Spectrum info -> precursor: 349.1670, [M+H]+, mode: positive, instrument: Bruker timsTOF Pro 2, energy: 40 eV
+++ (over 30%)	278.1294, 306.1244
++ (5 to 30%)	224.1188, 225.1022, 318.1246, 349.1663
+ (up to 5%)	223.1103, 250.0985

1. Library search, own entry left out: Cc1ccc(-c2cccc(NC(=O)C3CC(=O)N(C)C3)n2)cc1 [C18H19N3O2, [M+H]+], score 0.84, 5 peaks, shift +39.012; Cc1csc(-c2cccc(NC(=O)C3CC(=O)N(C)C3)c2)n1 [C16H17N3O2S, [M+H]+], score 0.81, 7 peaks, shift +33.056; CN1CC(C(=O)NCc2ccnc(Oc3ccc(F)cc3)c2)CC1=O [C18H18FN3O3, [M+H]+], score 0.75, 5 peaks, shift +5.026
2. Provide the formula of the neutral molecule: C20H20N4O2
3. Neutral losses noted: CH5N (methylamine) to 318.1246
4. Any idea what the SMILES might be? Cn1c(-c2ccc(NC(=O)C3CC(=O)N(C)C3)cc2)nc2ccccc21
5. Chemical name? 1-methyl-N-[4-(1-methyl-1H-1,3-benzodiazol-2-yl)phenyl]-5-oxopyrrolidine-3-carboxamide
